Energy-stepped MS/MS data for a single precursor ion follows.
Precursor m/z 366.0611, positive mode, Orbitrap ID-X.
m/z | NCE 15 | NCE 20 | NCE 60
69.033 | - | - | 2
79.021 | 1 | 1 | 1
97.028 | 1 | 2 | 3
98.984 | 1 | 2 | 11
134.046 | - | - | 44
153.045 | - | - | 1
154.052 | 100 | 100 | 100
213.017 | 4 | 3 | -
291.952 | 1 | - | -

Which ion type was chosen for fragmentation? [M+H]+
Can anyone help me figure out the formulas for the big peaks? 154.052 C5H5FN5+; 134.046 C5H4N5+; 98.984 H4O4P+
What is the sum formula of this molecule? C10H13FN5O7P
Assigned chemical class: Purine ribonucleotides
Assigned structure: Nc1nc(F)nc2c1ncn2C1OC(COP(=O)(O)O)C(O)C1O
What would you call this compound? fludarabine phosphate
